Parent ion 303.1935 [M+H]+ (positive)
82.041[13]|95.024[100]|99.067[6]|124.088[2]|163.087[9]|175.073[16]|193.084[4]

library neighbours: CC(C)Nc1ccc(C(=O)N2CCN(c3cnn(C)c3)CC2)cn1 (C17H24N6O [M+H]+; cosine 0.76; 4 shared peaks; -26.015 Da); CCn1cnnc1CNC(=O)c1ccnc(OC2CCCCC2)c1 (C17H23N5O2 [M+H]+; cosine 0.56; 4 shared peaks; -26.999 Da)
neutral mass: 302.1855
candidate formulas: C7H24ClFN10 (+1.4 ppm), C15H22N6O (+2.4 ppm), C17H28F2S (-5.8 ppm), C19H26O3 (-6.5 ppm), C10H22F4N6 (+6.7 ppm); 16 CHNOPSFCl formulas within 10 ppm
formula: C15H22N6O
precursor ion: C15H23N6O+
smiles: CC(C)n1ncnc1CNC(=O)c1ccnn1C1CCCC1
instrument: Bruker timsTOF Pro 2
collision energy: 40 eV
ccs: 180.1
